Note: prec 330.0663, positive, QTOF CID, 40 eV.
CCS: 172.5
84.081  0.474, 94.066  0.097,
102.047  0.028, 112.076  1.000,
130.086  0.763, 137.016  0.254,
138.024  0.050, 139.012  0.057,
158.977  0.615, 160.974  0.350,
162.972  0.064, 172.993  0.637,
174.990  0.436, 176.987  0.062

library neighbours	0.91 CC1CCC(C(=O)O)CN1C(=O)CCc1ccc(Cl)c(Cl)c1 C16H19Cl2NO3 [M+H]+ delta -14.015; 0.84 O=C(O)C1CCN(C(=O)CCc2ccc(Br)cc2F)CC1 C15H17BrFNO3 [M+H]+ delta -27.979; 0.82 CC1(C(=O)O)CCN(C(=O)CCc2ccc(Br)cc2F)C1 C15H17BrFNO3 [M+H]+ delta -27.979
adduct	[M+H]+
candidate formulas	C15H17Cl2NO3 (+1.4 ppm), C10H17Cl2F4NO2 (+5.4 ppm), C11H21ClNO4PS (-8.3 ppm); 84 CHNOPSFCl formulas within 10 ppm
formula	C15H17Cl2NO3
fragments	172.993 C8H7Cl2+; 130.086 C6H12NO2+; 112.076 C6H10NO+
diagnostic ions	84.081 = tetrahydropyridinium (piperidine type)
smiles	O=C(O)C1CCN(C(=O)CCc2ccc(Cl)cc2Cl)CC1
name	1-[3-(2,4-dichlorophenyl)propanoyl]piperidine-4-carboxylic acid
